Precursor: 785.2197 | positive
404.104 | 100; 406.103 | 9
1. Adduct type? [2M+Na]+
2. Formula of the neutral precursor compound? C20H19N3O3S
3. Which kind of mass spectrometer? Bruker timsTOF Pro 2
4. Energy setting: 20 eV
5. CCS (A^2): 284.4
